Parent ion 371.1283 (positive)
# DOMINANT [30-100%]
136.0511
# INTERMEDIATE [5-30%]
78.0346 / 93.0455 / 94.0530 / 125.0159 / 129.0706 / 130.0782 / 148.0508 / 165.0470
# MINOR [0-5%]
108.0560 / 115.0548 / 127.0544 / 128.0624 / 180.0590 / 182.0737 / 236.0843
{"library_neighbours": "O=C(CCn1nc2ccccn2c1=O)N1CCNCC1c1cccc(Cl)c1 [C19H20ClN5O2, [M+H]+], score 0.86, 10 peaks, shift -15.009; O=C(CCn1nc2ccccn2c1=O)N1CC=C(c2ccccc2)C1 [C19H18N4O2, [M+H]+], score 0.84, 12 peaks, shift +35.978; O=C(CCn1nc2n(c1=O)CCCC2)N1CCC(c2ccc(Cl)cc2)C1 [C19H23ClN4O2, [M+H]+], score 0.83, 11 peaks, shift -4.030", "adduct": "[M+H]+", "formula": "C19H19ClN4O2", "fragments": "165.0470 C10H10Cl+; 148.0508 C7H6N3O+; 136.0511 C6H6N3O+; 130.0782 C10H10+; 129.0706 C10H9+; 125.0159 C7H6Cl+; 78.0346 C5H4N+", "groups": "amide, benzene ring, pyridine, pyrrolidine, aryl chloride", "smiles": "O=C(CCn1nc2ccccn2c1=O)N1CCC(c2ccc(Cl)cc2)C1", "name": "2-{3-[3-(4-chlorophenyl)pyrrolidin-1-yl]-3-oxopropyl}-2H,3H-[1,2,4]triazolo[4,3-a]pyridin-3-one", "instrument": "Bruker timsTOF Pro 2", "collision_energy": "60 eV", "ccs": "191.9"}
